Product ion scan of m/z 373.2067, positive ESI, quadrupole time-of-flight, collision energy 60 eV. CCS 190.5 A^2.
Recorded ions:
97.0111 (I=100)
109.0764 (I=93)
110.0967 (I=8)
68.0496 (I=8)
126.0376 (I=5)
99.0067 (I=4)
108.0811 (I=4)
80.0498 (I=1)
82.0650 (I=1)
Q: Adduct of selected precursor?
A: [M+H]+
Q: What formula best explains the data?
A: C20H28N4OS
Q: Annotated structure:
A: C(c1c(C)n[nH]c1C)N1CCC2(CC1)CC2N(Cc1ccsc1)C(C)=O
